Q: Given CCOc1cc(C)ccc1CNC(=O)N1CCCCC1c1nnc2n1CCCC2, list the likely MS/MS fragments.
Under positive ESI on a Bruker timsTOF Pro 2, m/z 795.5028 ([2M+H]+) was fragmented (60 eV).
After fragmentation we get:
84.081 9
124.088 100
149.096 6
207.162 44
233.141 5
250.167 2
398.256 8
CCS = 280.1
